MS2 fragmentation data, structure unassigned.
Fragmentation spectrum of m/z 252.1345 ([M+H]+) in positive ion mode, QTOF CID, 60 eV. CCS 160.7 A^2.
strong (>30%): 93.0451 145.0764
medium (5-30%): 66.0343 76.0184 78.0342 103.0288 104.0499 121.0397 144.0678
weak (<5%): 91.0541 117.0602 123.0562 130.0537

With [M+H]+ as the ion type, we get M = 252.1345 - 1.0073 = 251.1272.
Got 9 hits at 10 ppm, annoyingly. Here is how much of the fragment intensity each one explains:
C12H17N3O3 +0.9 ppm, 99%
C10H19F2N3S +1.8 ppm, 10%
C10H14FN7 -9.0 ppm, 99%
Both C12H17N3O3 and C10H14FN7 annotate the same product ions, yet the formula is C12H17N3O3 (+0.9 ppm, RDBE 6).
Peak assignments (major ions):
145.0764 C9H9N2+, loss of C3H9NO3
121.0397 C6H5N2O+, loss of C6H13NO2
104.0499 C7H6N+, loss of C5H12N2O3
103.0288 C6H3N2+, loss of C6H15NO3
93.0451 C5H5N2+, loss of C7H13NO3
Everything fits CC(C)Nc1ncccc1C(=O)NC(C)C(=O)O, a C12H17N3O3 molecule.
Stereochemistry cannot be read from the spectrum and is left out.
